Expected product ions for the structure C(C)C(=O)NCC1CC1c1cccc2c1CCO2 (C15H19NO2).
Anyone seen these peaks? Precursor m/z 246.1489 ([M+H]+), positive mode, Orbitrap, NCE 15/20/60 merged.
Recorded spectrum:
173.0963	1.00 [C12H13O+]
190.1229	0.28 [C12H16NO+]
158.0728	0.18 [C11H10O+]
246.1494	0.13 [C15H20NO2+]
145.0649	0.12 [C10H9O+]
131.0492	0.10 [C9H7O+]
117.0699	0.10 [C9H9+]
105.0699	0.07 [C8H9+]
133.0649	0.07 [C9H9O+]
144.0571	0.07 [C10H8O+]
70.0651	0.06 [C4H8N+]
130.0778	0.06 [C10H10+]
129.0700	0.04 [C10H9+]
115.0542	0.04 [C9H7+]
57.0334	0.04 [C3H5O+]
145.1013	0.03 [C11H13+]
91.0541	0.03 [C7H7+]
155.0857	0.03 [C12H11+]
128.0621	0.03 [C10H8+]
157.0650	0.02 [C11H9O+]
